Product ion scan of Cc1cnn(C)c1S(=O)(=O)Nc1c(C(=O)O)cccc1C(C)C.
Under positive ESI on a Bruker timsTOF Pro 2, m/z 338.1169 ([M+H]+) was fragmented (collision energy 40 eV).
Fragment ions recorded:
m/z 97.0767: 10 / m/z 106.0654: 10 / m/z 115.0548: 4 / m/z 117.0581: 6 / m/z 118.0660: 7 / m/z 132.0452: 4 / m/z 132.0813: 10 / m/z 133.0890: 88 / m/z 146.0605: 99 / m/z 150.0555: 14 / m/z 160.0763: 20 / m/z 161.0833: 13 / m/z 162.0916: 37 / m/z 164.0711: 100 / m/z 179.0947: 34 / m/z 198.0935: 5 / m/z 213.1058: 19 / m/z 226.0982: 9 / m/z 241.1208: 5 / m/z 256.1452: 9
Collision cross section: 172.3
